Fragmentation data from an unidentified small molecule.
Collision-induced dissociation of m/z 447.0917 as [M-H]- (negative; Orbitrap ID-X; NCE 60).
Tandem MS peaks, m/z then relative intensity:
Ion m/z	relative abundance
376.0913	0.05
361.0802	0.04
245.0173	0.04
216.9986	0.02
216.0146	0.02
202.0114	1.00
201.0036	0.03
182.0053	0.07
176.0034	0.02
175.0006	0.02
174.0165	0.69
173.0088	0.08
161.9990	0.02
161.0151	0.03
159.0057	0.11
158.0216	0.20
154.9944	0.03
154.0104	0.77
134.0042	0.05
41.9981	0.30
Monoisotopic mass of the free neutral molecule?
448.0995
What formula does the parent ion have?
C20H14F3N4O5-
Key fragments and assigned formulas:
376.0913 C18H13F3N3O3-, 361.0802 C18H12F3N2O3-, 182.0053 C8H2F2NO2-, 41.9981 CNO-
Assignment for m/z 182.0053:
C8H2F2NO2-
If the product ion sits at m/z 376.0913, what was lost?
C2HNO2
Characteristic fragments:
41.9981 = cyanate
What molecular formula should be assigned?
C20H15F3N4O5
In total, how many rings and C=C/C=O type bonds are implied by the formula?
14
Detected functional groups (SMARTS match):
amide; imide; urea; benzene ring; pyridine; furan; trifluoromethyl
Proposed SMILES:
CC1(c2ccc(CNC(=O)c3cc4c(C(F)(F)F)cc(=O)[nH]c4o3)cc2)NC(=O)NC1=O
